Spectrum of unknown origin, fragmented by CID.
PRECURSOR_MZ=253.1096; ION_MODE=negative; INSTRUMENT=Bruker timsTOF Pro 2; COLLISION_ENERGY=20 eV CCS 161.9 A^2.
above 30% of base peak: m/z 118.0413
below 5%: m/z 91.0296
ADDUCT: [M-H]-
NEUTRAL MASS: 254.1168
FRAGMENTS: 118.0413 C6H4N3-
FORMULA: C14H14N4O
RDBE: 10
GROUPS: nitrile, pyridine
SMILES: Cc1cc(C)c(CNc2ccc(C#N)cn2)c(=O)[nH]1
